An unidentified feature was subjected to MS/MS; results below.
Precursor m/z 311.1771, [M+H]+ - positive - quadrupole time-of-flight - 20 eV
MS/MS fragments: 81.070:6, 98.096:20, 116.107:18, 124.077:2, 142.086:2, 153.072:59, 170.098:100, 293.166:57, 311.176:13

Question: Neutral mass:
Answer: 310.1693
Question: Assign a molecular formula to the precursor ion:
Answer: C16H24FN2O3+
Question: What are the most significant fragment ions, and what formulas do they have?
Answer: 293.166 C16H22FN2O2+, 170.098 C9H13FNO+, 153.072 C9H10FO+, 116.107 C6H14NO+, 98.096 C6H12N+
Question: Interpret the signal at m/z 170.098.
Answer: C9H13FNO+
Question: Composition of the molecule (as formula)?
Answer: C16H23FN2O3
Question: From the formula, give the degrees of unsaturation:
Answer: 6
Question: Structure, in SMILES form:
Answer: c1(OC)cc(CCNC(=O)NCC2CCC(O)C2)ccc1F
Question: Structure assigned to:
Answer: 1-[2-(4-fluoro-3-methoxyphenyl)ethyl]-3-[(3-hydroxycyclopentyl)methyl]urea
